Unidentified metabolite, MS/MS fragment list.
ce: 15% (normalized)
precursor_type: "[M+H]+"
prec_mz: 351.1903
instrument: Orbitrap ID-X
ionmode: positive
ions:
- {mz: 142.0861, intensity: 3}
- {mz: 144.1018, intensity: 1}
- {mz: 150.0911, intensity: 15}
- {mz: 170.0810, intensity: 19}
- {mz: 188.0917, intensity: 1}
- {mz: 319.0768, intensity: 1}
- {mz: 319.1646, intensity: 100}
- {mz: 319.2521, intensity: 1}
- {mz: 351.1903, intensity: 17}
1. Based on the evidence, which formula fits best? C18H26N2O5
2. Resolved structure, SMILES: COc1cccc(C(CNC(=O)N2CCC(C)(C(=O)O)CC2)OC)c1
